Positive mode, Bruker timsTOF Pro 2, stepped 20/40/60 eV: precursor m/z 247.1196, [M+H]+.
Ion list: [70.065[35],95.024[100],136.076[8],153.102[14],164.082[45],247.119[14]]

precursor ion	C12H15N4O2+
fragments	164.082 C8H10N3O+; 153.102 C8H13N2O+; 136.076 C8H10NO+; 95.024 C4H3N2O+; 70.065 C4H8N+
diagnostic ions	70.065 = pyrrolinium (proline/pyrrolidine immonium)
formula	C12H14N4O2
rdbe	8
smiles	Cc1cc(C2CCCN2C(=O)c2cc[nH]n2)no1
